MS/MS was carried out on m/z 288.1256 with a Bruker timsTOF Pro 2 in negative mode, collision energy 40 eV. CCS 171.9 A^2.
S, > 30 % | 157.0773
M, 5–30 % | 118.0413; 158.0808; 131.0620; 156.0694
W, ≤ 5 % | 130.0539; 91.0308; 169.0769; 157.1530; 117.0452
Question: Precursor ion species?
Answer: [M-H]-
Question: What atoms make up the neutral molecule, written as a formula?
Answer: C17H15N5
Question: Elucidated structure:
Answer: N#Cc1ccc(N2CCCC2c2nc3ccccc3[nH]2)nc1
